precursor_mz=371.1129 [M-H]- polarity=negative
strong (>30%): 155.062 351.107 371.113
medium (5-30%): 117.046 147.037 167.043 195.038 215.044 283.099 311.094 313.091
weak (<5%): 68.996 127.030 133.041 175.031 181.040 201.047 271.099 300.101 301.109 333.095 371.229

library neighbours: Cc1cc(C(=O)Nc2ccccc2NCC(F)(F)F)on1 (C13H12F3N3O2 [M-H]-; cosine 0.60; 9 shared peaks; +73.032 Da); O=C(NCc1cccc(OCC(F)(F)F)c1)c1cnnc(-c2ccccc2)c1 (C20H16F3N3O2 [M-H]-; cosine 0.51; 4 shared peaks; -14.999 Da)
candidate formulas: C13H23ClF2N4O2S (+0.9 ppm), C19H15F3N4O (+1.0 ppm), C12H22ClFN4O6 (-2.7 ppm); 120 CHNOPSFCl formulas within 10 ppm
formula: C19H15F3N4O
fragments: 351.107 C19H13F2N4O-, 283.099 C18H11N4-, 195.038 C9H5F2N2O-, 155.062 C10H7N2-, 147.037 C8H4FN2-
smiles: c1ccccc1-c1ncc(C(=O)Nc2ccccc2NCC(F)(F)F)cn1
instrument: Bruker timsTOF Pro 2
collision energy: 20/40/60 eV combined
ccs: 188.0
